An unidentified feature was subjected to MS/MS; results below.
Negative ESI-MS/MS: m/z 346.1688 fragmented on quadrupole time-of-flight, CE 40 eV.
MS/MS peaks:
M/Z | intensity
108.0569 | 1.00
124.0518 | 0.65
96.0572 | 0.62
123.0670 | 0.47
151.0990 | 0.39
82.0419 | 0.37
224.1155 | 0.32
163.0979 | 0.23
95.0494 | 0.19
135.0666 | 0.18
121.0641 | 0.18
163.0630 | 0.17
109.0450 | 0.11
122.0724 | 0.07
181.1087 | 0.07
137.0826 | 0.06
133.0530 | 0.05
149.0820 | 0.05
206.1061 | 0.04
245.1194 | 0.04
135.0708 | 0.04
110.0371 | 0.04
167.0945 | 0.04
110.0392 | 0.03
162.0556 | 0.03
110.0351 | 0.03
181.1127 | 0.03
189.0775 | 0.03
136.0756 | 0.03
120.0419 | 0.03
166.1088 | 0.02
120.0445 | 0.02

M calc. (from [M-H]-): 346.1688 + 1.0073 = 347.1761 Da
Elemental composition C17H22FN5O2 (+0.9 ppm, RDBE 9), picked from 37 formulas within 10 ppm.
Main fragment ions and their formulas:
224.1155 C9H14N5O2-, loss of C8H7F
163.0979 C8H11N4-, loss of C9H10FNO2
151.0990 C7H11N4-, loss of C10H10FNO2
124.0518 C5H6N3O-, loss of C12H15FN2O
123.0670 C5H7N4-, loss of C12H14FNO2
108.0569 C5H6N3-, loss of C12H15FN2O2
96.0572 C4H6N3-, loss of C13H15FN2O2
Formula C17H22FN5O2 - structure c1cc(F)ccc1CCNC(=O)CN1CCOC(c2nc(C)n[nH]2)C1.
